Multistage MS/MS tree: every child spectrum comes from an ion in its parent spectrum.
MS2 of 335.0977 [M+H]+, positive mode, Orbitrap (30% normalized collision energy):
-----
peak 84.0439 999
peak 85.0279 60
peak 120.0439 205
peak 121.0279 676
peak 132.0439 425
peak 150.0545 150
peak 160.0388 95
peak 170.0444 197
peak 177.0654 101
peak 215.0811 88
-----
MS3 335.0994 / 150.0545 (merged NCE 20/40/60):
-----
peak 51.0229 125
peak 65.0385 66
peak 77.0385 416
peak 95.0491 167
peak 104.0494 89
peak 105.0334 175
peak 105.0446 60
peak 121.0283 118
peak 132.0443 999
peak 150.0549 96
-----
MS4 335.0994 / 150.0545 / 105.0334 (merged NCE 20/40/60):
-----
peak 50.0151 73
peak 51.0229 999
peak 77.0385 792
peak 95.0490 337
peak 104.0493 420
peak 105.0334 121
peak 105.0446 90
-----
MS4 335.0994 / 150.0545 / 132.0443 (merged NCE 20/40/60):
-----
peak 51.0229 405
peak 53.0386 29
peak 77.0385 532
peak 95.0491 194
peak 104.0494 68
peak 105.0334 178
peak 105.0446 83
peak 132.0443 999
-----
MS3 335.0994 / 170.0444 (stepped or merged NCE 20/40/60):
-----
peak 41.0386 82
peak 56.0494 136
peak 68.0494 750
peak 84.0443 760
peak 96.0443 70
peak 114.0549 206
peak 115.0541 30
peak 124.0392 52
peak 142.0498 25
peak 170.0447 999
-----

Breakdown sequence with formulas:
C14H15N4O6+, minus C7H7N3O2 gives C7H8NO4+
Q: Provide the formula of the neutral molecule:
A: C14H14N4O6
Q: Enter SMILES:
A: O=C(O)CCC(NC(=O)Cn1nnc2ccccc2c1=O)C(=O)O
